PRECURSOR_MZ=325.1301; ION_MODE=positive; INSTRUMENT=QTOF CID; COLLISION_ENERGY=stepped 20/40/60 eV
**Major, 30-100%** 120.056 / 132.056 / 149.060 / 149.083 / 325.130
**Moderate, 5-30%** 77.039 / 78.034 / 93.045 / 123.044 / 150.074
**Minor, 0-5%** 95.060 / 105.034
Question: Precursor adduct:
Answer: [M+H]+
Question: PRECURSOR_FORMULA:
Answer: C17H17N4O3+
Question: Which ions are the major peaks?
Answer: 149.083 C7H9N4+, 149.060 C9H9O2+, 132.056 C7H6N3+
Question: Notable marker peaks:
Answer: 77.039 = phenyl
Question: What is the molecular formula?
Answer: C17H16N4O3
Question: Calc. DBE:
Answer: 12
Question: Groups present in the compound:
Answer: amide, benzene ring, pyridine
Question: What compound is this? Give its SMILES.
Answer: O=C(Cc1ccc2c(c1)OCCO2)NCc1nnc2ccccn12
